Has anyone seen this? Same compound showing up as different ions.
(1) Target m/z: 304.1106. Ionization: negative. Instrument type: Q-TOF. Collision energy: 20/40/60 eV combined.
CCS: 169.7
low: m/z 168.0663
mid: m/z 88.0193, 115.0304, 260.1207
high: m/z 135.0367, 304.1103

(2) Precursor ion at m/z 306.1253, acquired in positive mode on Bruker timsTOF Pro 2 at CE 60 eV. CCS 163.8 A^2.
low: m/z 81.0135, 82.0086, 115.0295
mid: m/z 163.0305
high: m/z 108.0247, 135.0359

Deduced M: 305.1179 from 304.1106 as [M-H]-; 305.1180 from 306.1253 as [M+H]+.
Q: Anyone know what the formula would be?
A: C15H16FN3O3
Q: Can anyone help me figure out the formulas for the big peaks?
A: from the [M+H]+ precursor, 163.0305 C8H4FN2O+, 135.0359 C7H4FN2+, 115.0295 C7H3N2+
Q: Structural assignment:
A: C1CC(CC(=O)O)CCN1C(=O)c1ncc2c(F)cccn12
Q: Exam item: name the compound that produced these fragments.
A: 2-(1-{8-fluoroimidazo[1,5-a]pyridine-3-carbonyl}piperidin-4-yl)acetic acid
